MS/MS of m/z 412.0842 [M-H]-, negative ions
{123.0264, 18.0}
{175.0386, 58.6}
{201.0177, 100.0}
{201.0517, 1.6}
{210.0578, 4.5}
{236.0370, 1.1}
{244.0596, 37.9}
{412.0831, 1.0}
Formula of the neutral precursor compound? C21H19NO6S. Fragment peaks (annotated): 244.0596 C13H10NO4-; 201.0177 C11H5O4-; 175.0386 C10H7O3-. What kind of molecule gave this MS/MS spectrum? Organic acids and derivatives / Carboxylic acids and derivatives. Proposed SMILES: O=C(Cc1cc(=O)oc2cc(O)ccc12)NC(CSCc1ccccc1)C(=O)O. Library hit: EiM07-29661. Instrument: Orbitrap ID-X. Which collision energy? NCE 20%.
